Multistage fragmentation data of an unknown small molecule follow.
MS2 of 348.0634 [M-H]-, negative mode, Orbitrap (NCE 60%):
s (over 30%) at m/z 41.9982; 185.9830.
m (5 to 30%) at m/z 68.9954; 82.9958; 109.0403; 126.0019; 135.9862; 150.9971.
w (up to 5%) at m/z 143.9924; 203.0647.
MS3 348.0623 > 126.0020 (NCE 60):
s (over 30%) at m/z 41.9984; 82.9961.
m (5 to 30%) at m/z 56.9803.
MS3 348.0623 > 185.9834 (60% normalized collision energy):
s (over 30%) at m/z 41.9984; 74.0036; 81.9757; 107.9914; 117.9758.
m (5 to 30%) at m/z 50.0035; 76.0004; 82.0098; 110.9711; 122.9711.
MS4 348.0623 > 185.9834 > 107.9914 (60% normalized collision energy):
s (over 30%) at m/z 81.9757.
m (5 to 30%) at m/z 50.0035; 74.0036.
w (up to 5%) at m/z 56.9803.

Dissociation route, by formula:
C13H13F3N3O3S- -(C8H9F3N2O2)-> C5H4NOS-
C13H13F3N3O3S- -(C6H11FN2O2)-> C7H2F2NOS- -(C2F2O)-> C5H2NS-
Formula	C13H14F3N3O3S
Smiles	CC(C)CN1C(=O)NC(NC(=O)c2cccs2)(C(F)(F)F)C1=O
